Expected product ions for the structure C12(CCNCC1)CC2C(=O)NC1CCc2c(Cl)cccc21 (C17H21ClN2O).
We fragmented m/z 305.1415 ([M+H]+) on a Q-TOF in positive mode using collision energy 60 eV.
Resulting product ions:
{"MZ": [77.039,79.055,81.070,84.081,89.039,91.055,109.066,115.055,116.063,149.016,151.032], "intensity": [46,111,159,32,24,36,40,863,1000,28,251], "ann": ["C6H5+","C6H7+","C6H9+","C5H10N+","C7H5+","C7H7+","C7H9O+","C9H7+","C9H8+","C9H6Cl+","C9H8Cl+"]}
